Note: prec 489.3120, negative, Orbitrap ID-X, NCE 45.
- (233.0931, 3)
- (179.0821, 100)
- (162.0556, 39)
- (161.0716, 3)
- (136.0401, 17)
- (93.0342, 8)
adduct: [M-H]-
formula: C31H42N2O3
fragments: 179.0821 C9H11N2O2-, 162.0556 C9H8NO2-, 161.0716 C9H9N2O-, 136.0401 C7H6NO2-, 93.0342 C6H5O-
rdbe: 12
class: Benzoic acids and derivatives
smiles: CCC=CCC=CCC=CCC=CCC=CCC=CCCC(=O)NCCNC(=O)c1ccccc1O
name: Edasalonexent
